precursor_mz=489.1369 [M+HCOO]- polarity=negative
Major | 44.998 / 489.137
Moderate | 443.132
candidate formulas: C14H27Cl2FN8OS (-0.6 ppm), C21H27Cl2FN2O3 (+0.9 ppm), C27H21FO5 (+3.1 ppm), C24H25FO5S (-4.4 ppm), C13H24ClF2N8O3P (+4.8 ppm); 139 CHNOPSFCl formulas within 5 ppm
formula: C24H25FO5S
neutral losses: CH2O2 (formic acid from the adduct) to 443.132
rdbe: 12
class: Organic oxygen compounds > Organooxygen compounds > Carbohydrates and carbohydrate conjugates
name: Canagliflozin
smiles: Cc1ccc(C2OC(CO)C(O)C(O)C2O)cc1Cc1ccc(-c2ccc(F)cc2)s1
instrument: Orbitrap ID-X
collision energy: NCE 15%
